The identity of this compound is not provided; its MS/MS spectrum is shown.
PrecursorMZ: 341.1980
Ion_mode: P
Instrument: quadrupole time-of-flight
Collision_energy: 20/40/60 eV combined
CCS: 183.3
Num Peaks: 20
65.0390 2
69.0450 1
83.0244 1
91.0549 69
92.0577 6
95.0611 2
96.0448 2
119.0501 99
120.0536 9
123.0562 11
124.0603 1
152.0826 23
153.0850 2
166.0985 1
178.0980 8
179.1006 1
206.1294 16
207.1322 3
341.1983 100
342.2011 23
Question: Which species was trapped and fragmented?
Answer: [M+H]+
Question: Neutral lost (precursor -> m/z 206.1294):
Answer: C8H9NO
Question: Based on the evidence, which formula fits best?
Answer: C19H24N4O2
Question: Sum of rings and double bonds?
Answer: 10
Question: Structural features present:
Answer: amide, methoxy, aniline nitrogen, benzene ring, piperidine, pyrimidine
Question: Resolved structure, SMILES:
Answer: c1cccc(C(=O)NC2CCN(c3nc(C)cc(OC)n3)CC2)c1C
